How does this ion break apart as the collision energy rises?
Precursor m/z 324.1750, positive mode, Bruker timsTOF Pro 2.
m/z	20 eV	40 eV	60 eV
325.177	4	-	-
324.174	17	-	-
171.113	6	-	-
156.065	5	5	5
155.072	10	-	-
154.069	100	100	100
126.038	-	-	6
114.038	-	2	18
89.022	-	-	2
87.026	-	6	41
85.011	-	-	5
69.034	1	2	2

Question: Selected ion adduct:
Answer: [M+H]+
Question: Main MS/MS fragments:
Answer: 154.069 C8H12NS+, 114.038 C5H8NS+
Question: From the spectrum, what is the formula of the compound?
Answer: C16H25N3O2S
Question: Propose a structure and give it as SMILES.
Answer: Cc1nc(C(C)(C)NC(=O)CCCNC(=O)C2CC2)sc1C
Question: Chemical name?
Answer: 4-(cyclopropylformamido)-N-[2-(4,5-dimethyl-1,3-thiazol-2-yl)propan-2-yl]butanamide
